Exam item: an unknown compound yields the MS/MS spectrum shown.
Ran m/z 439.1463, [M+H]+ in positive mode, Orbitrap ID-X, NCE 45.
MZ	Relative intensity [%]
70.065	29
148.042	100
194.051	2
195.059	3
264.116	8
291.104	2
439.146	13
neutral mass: 438.1395
precursor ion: C19H27N4O4S2+
diagnostic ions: 70.065 = pyrrolinium (proline/pyrrolidine immonium)
formula: C19H26N4O4S2
rdbe: 9
smiles: COc1ccc(C)c2sc(N3CCN(C(=O)C4CCCN4S(C)(=O)=O)CC3)nc12
